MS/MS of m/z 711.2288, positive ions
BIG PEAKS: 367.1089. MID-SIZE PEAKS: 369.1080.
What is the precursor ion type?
[2M+Na]+
Calc. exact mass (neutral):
344.1195
What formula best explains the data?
C18H20N2O3S
Hydrogen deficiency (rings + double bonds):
10
Which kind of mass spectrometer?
Bruker timsTOF Pro 2
Energy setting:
40 eV
CCS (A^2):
256.6
